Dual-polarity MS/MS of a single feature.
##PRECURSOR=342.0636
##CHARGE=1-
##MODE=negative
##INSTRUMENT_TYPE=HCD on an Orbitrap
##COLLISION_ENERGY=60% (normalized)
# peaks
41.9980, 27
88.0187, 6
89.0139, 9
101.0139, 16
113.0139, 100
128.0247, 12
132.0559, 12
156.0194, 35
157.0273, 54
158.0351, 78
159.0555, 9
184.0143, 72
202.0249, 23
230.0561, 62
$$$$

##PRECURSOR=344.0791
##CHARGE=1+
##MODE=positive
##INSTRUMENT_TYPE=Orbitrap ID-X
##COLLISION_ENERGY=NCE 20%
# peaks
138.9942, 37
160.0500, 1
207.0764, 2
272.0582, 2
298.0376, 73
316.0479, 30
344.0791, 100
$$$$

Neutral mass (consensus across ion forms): 343.0709 from 342.0636 as [M-H]-, 343.0718 from 344.0791 as [M+H]+
Formula	C17H14ClN3O3
Fragments	from the [M-H]- precursor, 230.0561 C11H8N3O3-; 184.0143 C9H2N3O2-; 158.0351 C8H4N3O-; 157.0273 C8H3N3O-; 113.0139 C7HN2-
Smiles	c1nn2ccc(NC(=O)c3ccccc3Cl)cc2c1C(=O)OCC
